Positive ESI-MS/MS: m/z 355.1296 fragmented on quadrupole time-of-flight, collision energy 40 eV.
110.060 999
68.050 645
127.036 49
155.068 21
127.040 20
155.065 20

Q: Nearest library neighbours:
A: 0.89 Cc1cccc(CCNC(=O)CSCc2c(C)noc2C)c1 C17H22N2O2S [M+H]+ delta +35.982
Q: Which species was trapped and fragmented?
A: [M+H]+
Q: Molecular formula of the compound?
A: C17H20F2N2O2S
Q: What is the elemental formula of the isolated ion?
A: C17H21F2N2O2S+
Q: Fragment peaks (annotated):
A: 127.036 C7H5F2+; 110.060 C6H8NO+; 68.050 C4H6N+
Q: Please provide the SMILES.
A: Cc1noc(C)c1CSCC(=O)NCC(C)c1ccc(F)c(F)c1
